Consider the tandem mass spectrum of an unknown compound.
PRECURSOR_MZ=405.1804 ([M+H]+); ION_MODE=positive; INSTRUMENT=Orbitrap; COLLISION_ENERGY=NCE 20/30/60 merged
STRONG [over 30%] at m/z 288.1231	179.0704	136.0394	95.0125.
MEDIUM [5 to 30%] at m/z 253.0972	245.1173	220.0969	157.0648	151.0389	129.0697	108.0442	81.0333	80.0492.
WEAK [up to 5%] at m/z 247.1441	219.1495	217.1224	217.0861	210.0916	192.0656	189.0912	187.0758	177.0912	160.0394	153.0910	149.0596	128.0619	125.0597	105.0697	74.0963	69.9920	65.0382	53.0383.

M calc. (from [M+H]+): 405.1804 - 1.0073 = 404.1731 Da
Filtering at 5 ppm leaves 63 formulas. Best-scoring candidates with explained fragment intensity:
C14H22F2N8O4 -0.2 ppm, 100%
C24H24N2O4 -1.2 ppm, 100%
C15H26FN6O4P -1.5 ppm, 97%
C16H26ClFN6O3 -1.9 ppm, 92%
C17H24N8O2S -2.9 ppm, 80%
Result: C24H24N2O4 (-1.2 ppm, RDBE 14). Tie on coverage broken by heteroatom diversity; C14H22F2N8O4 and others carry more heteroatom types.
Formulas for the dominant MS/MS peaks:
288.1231 C16H18NO4+, loss of C8H7N
253.0972 C15H13N2O2+, loss of C9H12O2
136.0394 C7H6NO2+, loss of C17H19NO2
108.0442 C6H6NO+, loss of C18H19NO3
95.0125 C5H3O2+, loss of C19H22N2O2
Observed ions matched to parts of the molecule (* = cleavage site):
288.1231 *C(CNC(=O)c1ccco1)c1ccc(OCC)c(OC)c1
253.0972 *C(CNC(=O)c1ccco1)c1c[nH]c2ccccc12
136.0394 *C(*)CNC(=O)c1ccco1
95.0125 *C(=O)c1ccco1
So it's CCOc1ccc(C(CNC(=O)c2ccco2)c2c[nH]c3ccccc23)cc1OC, which fits C24H24N2O4.
